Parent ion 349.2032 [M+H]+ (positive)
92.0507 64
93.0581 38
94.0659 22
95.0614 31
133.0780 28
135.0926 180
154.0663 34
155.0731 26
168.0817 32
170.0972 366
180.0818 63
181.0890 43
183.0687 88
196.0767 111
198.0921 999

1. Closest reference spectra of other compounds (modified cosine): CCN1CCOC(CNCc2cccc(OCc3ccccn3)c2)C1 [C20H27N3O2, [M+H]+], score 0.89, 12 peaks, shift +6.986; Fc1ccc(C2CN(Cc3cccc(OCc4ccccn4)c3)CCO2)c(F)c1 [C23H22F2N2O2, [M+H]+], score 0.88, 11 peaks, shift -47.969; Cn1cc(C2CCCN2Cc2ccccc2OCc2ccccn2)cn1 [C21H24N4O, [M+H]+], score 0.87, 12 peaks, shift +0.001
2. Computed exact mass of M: 348.1950
3. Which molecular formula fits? C21H24N4O
4. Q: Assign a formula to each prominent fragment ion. 198.0921 C13H12NO+, 170.0972 C12H12N+, 135.0926 C8H11N2+
5. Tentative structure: c1ccc(CN2CCCC2c2cnn(C)c2)cc1OCc1ccccn1
6. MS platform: Bruker timsTOF Pro 2
7. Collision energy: 40 eV
8. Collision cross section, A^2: 180.6
